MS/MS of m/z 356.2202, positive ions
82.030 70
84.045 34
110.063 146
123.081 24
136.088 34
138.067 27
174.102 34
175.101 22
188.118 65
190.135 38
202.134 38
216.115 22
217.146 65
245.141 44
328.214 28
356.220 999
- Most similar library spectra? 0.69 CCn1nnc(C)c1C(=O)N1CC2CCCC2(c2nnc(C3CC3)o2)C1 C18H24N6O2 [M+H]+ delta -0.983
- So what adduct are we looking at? [M+H]+
- What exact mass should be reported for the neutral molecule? 355.2121
- Formula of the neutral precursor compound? C18H25N7O
- Deduced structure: O=C(c1c(C)nnn1CC)N1CC(c2nc(C3CC3)n[nH]2)C(C2CC2)C1
- Instrument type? Bruker timsTOF Pro 2
- Energy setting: stepped 20/40/60 eV
- Collision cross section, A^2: 190.8
